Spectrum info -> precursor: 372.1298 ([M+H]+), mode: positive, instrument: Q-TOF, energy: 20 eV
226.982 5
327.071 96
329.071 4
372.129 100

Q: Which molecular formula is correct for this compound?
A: C16H26BrN3O2
Q: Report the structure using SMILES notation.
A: Cc1c(Br)cc(C(=O)NC(CC(C)C)CN(C)C)c(=O)n1C
